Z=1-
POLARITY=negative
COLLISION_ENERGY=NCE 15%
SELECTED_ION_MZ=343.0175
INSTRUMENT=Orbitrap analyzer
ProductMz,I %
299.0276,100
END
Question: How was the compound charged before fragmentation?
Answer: [M-H]-
Question: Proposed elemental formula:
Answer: C11H12N4O5S2
Question: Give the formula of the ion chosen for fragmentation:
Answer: C11H11N4O5S2-
Question: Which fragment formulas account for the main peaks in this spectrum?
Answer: 299.0276 C10H11N4O3S2-
Question: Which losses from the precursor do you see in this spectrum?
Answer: CO2 (carbon dioxide) to 299.0276
Question: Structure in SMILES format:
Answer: Cc1cc(S(=O)(=O)Nc2cnn(CC(N)=O)c2)sc1C(=O)O
